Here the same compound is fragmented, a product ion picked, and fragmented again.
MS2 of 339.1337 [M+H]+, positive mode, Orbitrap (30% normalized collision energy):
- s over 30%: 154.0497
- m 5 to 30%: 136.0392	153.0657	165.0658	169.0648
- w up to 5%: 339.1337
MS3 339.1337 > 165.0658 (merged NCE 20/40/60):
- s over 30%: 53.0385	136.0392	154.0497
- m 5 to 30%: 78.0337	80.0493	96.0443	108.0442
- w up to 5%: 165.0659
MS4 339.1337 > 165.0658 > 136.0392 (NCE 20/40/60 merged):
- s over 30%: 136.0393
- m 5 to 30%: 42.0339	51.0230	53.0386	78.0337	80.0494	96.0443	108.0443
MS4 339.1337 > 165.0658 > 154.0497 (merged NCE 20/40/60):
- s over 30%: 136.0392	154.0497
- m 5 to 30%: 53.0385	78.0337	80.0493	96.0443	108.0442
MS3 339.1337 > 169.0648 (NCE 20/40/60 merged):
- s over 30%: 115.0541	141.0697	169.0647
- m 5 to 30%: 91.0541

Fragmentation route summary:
C19H19N2O4+ -(C11H10O2)-> C8H9N2O2+ -(CH3N)-> C7H6NO2+
C19H19N2O4+ -(C7H10N2O3)-> C12H9O+
Which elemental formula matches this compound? C19H18N2O4
Please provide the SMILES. n1(C)cccc(C(=O)N2CCC3(CC2)OC(=O)c2ccccc23)c1=O
